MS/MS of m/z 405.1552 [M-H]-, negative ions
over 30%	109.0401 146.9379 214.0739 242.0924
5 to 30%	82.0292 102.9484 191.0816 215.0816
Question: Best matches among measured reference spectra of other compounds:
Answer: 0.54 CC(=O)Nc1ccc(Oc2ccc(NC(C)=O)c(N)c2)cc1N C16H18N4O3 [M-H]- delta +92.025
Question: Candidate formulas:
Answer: C14H29ClF2N4O3S (+1.9 ppm), C15H32Cl2N2O6 (-3.1 ppm), C22H22N4O4 (-4.0 ppm); 73 CHNOPSFCl formulas within 5 ppm
Question: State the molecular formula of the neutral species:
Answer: C22H22N4O4
Question: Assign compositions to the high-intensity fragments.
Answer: 242.0924 C13H12N3O2-, 109.0401 C5H5N2O-
Question: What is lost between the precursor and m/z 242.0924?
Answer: C9H9NO2
Question: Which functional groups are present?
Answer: amide; methoxy; benzene ring
Question: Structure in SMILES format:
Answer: COc1ccccc1CNC(=O)Cn1nc(C(=O)Nc2ccc(C)cc2)ccc1=O
Question: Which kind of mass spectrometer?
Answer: Orbitrap ID-X
Question: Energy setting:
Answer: 30% (normalized)
